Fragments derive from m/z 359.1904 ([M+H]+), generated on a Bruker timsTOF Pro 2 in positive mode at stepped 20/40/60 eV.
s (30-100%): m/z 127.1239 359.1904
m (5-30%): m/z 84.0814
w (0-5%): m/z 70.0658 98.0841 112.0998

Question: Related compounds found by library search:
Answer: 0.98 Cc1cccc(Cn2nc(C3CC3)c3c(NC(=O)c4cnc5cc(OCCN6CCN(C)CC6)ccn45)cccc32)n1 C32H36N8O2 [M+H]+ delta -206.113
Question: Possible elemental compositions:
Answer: C19H26N4OS (+1.1 ppm), C17H28FN2O3P (+2.7 ppm), C15H26N4O6 (-5.9 ppm); 55 CHNOPSFCl formulas within 10 ppm
Question: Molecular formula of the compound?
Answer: C19H26N4OS
Question: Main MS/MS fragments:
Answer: 127.1239 C7H15N2+, 98.0841 C5H10N2+, 84.0814 C5H10N+
Question: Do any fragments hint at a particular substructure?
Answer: 70.0658 = pyrrolinium (proline/pyrrolidine immonium)
Question: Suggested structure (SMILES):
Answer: CC(C(=O)N1CCCC1c1nc2ccccc2s1)N1CCN(C)CC1
